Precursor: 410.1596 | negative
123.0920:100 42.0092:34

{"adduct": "[M+Cl]-", "candidate_formulas": "C10H29N7O6S (+0.5 ppm), C16H27F2N5OS (-0.6 ppm), C18H25N5O4 (-1.2 ppm), C17H33Cl2F2NO (-1.4 ppm); 28 CHNOPSFCl formulas within 5 ppm", "formula": "C18H25N5O4", "smiles": "COc1cc(C(=O)NCc2nnnn2C2CCCCC2)cc(OC)c1OC", "instrument": "Orbitrap ID-X", "collision_energy": "NCE 60"}
